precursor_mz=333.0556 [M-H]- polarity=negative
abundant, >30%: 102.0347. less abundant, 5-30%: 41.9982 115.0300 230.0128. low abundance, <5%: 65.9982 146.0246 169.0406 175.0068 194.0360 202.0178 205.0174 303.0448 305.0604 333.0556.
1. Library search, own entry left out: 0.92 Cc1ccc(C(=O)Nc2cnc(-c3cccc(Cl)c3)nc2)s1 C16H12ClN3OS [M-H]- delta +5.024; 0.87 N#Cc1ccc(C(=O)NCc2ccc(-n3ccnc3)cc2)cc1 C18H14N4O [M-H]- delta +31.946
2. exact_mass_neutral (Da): 334.0621
3. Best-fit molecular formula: C18H11ClN4O
4. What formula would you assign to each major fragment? 230.0128 C11H5ClN3O-, 115.0300 C7H3N2-, 102.0347 C7H4N-
5. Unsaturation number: 15
6. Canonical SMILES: N#Cc1ccc(C(=O)Nc2cnc(-c3cccc(Cl)c3)nc2)cc1
7. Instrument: Orbitrap ID-X
8. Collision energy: NCE 60%
